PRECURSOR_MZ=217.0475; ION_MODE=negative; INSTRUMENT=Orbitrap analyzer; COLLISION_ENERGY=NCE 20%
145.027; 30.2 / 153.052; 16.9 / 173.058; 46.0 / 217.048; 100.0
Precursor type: [M-H]-. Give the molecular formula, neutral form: C10H9F3O2. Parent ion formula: C10H8F3O2-. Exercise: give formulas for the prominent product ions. 173.058 C9H8F3-, 153.052 C9H7F2-, 145.027 C7H4F3-. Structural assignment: O=C(O)CCc1cccc(C(F)(F)F)c1.
